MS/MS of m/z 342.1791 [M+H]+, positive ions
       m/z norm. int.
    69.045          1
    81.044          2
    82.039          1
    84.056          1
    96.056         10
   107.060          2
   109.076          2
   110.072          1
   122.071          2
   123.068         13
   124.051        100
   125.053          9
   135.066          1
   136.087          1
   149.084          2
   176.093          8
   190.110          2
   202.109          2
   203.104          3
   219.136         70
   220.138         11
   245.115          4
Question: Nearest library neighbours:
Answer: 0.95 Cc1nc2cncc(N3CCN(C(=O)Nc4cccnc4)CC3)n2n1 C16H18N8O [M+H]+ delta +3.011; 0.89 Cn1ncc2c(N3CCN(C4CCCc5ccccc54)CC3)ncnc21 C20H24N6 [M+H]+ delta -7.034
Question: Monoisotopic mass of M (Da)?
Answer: 341.1713
Question: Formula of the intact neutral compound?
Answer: C15H19N9O
Question: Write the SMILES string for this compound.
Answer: Cc1nc2cncc(N3CCN(C(=O)Nc4ccn(C)n4)CC3)n2n1
Question: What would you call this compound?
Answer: N-(1-methyl-1H-pyrazol-3-yl)-4-{2-methyl-[1,2,4]triazolo[1,5-a]pyrazin-5-yl}piperazine-1-carboxamide
Question: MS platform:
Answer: Bruker timsTOF Pro 2
Question: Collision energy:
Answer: 20/40/60 eV combined
Question: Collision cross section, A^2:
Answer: 187.2
